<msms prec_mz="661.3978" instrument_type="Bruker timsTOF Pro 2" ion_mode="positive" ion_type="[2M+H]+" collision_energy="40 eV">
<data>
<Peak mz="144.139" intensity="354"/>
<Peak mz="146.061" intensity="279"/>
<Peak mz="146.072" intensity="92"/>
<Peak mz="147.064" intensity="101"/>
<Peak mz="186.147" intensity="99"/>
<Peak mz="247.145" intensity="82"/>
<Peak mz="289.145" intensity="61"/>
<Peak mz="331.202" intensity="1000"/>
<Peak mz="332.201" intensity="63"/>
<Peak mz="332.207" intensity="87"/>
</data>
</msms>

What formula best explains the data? C19H26N2O3
Annotate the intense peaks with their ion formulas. 331.202 C19H27N2O3+; 247.145 C14H19N2O2+; 146.061 C9H8NO+; 144.139 C8H18NO+
What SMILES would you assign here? CC(C)N(C(=O)CC1CC(=O)Nc2ccccc21)C1CCOCC1
